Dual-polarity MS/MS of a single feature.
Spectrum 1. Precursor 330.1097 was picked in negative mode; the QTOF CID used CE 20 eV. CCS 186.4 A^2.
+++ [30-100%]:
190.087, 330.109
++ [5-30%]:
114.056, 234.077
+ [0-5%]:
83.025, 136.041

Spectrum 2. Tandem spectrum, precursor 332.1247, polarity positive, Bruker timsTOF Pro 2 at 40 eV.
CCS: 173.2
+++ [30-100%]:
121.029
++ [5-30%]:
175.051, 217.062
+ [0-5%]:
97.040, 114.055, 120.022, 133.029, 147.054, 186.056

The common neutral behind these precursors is 331.1170 from 330.1097 as [M-H]-; 331.1174 from 332.1247 as [M+H]+.
1. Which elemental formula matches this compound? C16H17N3O5
2. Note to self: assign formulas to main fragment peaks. from the [M-H]- precursor, 234.077 C12H12NO4-; 190.087 C11H12NO2-; 136.041 C7H6NO2-; 114.056 C5H8NO2-
3. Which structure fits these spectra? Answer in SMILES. Cc1nc(COc2ccccc2C(=O)N2CCC(C(=O)O)C2)no1
